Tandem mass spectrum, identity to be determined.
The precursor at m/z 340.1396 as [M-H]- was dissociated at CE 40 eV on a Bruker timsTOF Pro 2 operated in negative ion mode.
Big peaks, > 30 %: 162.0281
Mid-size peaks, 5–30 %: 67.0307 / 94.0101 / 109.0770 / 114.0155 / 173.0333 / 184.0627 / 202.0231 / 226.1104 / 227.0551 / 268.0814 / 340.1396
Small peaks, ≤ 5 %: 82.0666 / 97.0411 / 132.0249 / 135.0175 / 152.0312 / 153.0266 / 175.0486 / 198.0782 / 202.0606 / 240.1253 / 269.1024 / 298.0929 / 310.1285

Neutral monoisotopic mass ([M-H]-): 340.1396 + 1.0073 = 341.1469 Da
The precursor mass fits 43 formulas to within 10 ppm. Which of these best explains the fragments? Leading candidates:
C15H18F3N5O +1.6 ppm, 100%
C11H20N9O2P -2.6 ppm, 89%
C18H17F2N5 +4.9 ppm, 93%
C12H27N3O4S2 +7.6 ppm, 89%
Checked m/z 173.0333 again - fits C7H4F3N2- under C15H18F3N5O, nothing fits under C18H17F2N5.
best_formula=C15H18F3N5O ppm_error=+1.6 rdbe=8
Fragment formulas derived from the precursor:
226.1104 C12H12N5-, loss of C3H5F3O
202.0231 C7H3F3N3O-, loss of C8H14N2
173.0333 C7H4F3N2-, loss of C8H13N3O
162.0281 C5H3F3N3-, loss of C10H14N2O
114.0155 C5H2F2N-, loss of C10H15FN4O
109.0770 C6H9N2-, loss of C9H8F3N3O
67.0307 C3H3N2-, loss of C12H14F3N3O
Observed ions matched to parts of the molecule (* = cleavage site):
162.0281 *Nc1ccc(C(F)(F)F)nn1
109.0770 *c1ccnn1C(C)C
67.0307 *c1ccnn1*
Verdict: N-[(2S,3S)-2-[1-(propan-2-yl)-1H-pyrazol-5-yl]oxolan-3-yl]-6-(trifluoromethyl)pyridazin-3-amine, formula C15H18F3N5O, SMILES CC(C)n1nccc1C1OCCC1Nc1ccc(C(F)(F)F)nn1.
